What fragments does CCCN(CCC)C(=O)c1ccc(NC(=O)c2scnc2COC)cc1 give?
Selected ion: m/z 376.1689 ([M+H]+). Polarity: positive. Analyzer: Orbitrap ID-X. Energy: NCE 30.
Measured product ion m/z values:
mz,intensity
243.0226,999
156.0114,239
344.1426,232
43.0543,74
275.0491,61
86.0600,61
128.1070,60
41.0387,41
126.0009,38
